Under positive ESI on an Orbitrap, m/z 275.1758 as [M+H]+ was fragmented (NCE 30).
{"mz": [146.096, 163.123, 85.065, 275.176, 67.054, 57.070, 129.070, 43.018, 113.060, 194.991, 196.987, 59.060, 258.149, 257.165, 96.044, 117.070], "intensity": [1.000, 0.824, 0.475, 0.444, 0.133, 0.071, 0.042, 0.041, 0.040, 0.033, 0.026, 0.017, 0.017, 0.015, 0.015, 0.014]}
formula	C16H22N2O2
smiles	NC1CN(C(=O)C2CCOCC2)CC1c1ccccc1
